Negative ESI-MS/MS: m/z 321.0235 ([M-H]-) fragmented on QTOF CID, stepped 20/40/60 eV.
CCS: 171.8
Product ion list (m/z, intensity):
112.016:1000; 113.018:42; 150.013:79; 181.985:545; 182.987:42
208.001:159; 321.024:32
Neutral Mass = 322.0307
Precursor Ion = C11H9N6O2S2-
Fragments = 208.001 C8H6N3S2-, 181.985 C6H4N3S2-, 150.013 C6H4N3S-, 112.016 C3H2N3O2-
Formula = C11H10N6O2S2
Rdbe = 10
Groups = nitro; thioether; thiophene; pyrazole
Smiles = O=[N+]([O-])c1cnn(CCSc2nnc(-c3cccs3)[nH]2)c1
Name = 3-{[2-(4-nitro-1H-pyrazol-1-yl)ethyl]sulfanyl}-5-(thiophen-2-yl)-4H-1,2,4-triazole
